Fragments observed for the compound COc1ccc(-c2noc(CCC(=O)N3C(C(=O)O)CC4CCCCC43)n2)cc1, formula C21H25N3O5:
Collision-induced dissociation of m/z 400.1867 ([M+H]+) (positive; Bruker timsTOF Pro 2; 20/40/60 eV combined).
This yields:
**S above 30% of base peak** 252.125
**M 5-30%** 79.055 [C6H7+], 100.040 [C4H6NO2+], 107.086 [C8H11+], 135.081 [C9H11O+], 400.188 [C21H26N3O5+]
**W below 5%** 81.070 [C6H9+], 91.055 [C7H7+], 107.050 [C7H7O+], 117.070 [C9H9+], 124.113 [C8H14N+], 153.092 [C9H13O2+], 203.082 [C11H11N2O2+], 206.118 [C12H16NO2+], 231.077 [C12H11N2O3+], 234.114
Ion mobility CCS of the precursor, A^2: 199.0
